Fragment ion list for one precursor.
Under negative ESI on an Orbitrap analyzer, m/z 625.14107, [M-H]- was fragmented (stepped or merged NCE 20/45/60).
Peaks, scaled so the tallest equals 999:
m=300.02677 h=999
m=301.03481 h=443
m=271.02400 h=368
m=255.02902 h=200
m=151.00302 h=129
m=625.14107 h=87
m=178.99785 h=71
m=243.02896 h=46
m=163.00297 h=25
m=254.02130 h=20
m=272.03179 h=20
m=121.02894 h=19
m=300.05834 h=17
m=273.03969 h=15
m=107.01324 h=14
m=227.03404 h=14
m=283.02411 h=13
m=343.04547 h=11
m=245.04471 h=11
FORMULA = C27H30O17
SMILES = Oc1cc(O)c2c(=O)c(OC3OC(COC4OC(CO)C(O)C(O)C4O)C(O)C(O)C3O)c(-c3ccc(O)c(O)c3)oc2c1
NAME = Quercetin 3-gentiobioside
REPORTED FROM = Vicia faba, Vachellia tortilis, Arnica viscosa, among others
